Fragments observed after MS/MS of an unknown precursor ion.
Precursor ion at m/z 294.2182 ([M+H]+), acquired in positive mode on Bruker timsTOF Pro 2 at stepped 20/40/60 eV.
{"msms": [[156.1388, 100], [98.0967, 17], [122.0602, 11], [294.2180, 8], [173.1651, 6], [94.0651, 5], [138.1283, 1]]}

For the [M+H]+ case the neutral comes to 294.2182 - 1.0073 = 293.2109 Da.
Within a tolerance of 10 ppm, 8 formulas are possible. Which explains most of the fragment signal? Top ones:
C13H28FN3O3 -1.9 ppm, 88%
C16H27N3O2 +2.0 ppm, 100%
C9H24FN9O +7.3 ppm, 88%
C13H31N3O2S -9.5 ppm, 88%
Fragment-based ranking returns C16H27N3O2; error = +2.0 ppm, RDBE = 5.
The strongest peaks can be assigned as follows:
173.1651 C9H21N2O+, loss of C7H7NO
156.1388 C9H18NO+, loss of C7H10N2O
122.0602 C7H8NO+, loss of C9H20N2O
98.0967 C6H12N+, loss of C10H16N2O2
94.0651 C6H8N+, loss of C10H20N2O2
Our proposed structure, Cc1ccc(O)c(CNCC2CCN(CC(C)O)CC2)n1, matches the formula C16H27N3O2.
